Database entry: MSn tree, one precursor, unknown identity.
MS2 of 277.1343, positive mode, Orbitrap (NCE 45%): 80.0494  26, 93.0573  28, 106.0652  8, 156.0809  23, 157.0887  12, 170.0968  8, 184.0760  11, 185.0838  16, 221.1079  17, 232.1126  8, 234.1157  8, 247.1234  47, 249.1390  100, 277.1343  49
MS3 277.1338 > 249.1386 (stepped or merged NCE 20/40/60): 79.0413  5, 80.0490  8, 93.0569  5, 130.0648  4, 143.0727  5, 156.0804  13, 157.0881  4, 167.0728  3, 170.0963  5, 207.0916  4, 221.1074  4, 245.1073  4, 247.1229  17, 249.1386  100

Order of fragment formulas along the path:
C18H17N2O+ -(CO)-> C17H17N2+
Ion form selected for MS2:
[M+H]+
What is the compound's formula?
C18H16N2O
So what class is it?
Pyridines and derivatives
Chemical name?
SC66
Output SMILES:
C(=C1CCCC(=Cc2ccncc2)C1=O)c1ccncc1
